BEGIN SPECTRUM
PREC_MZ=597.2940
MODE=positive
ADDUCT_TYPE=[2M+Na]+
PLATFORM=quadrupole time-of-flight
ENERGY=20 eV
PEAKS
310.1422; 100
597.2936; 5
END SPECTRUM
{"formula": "C17H21NO3"}
